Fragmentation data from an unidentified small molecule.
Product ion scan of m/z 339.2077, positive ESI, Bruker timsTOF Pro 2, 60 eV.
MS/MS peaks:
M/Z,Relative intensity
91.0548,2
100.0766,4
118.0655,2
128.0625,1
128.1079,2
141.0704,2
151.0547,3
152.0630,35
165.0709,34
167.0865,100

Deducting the [M+H]+ adduct from the precursor gives 339.2077 - 1.0073 = 338.2004 Da.
The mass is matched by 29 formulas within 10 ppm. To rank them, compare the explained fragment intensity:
C21H26N2O2 +2.9 ppm, 98%
C26H26 -9.0 ppm, 94%
C11H24F2N8O2 +4.1 ppm, 79%
C21H26N2O2 explains m/z 100.0766 as C5H10NO+, a fragment for which C26H26 has no subformula.
C21H26N2O2 is favoured by the fragmentation data (+2.9 ppm; RDBE 10).
Key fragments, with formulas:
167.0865 C13H11+, loss of C8H16N2O2
165.0709 C13H9+, loss of C8H18N2O2
100.0766 C5H10NO+, loss of C16H17NO; methylene-morpholinium
Solution: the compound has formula C21H26N2O2 and SMILES O=C(NCCCN1CCOCC1)C(c1ccccc1)c1ccccc1.
